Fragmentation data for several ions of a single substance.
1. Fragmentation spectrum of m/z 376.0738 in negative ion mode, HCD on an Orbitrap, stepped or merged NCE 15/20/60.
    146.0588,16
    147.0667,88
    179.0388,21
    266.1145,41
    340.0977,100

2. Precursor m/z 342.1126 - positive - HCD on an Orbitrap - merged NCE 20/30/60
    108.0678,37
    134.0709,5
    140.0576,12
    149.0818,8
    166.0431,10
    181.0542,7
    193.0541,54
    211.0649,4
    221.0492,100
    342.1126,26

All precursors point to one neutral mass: 341.1044 from 376.0738 as [M+Cl]-, 341.1053 from 342.1126 as [M+H]+.
Write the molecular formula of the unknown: C15H15N7OS. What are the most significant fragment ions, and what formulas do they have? from the [M+Cl]- precursor, 340.0977 C15H14N7OS-, 147.0667 C7H7N4-, 146.0588 C7H6N4-. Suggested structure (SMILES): Cc1cc(C)n2nc(SCC(=O)NN=Cc3cccnc3)nc2n1.
